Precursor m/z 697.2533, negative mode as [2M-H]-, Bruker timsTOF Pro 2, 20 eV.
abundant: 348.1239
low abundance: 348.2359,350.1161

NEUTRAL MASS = 349.1306
FORMULA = C16H20ClN5O2
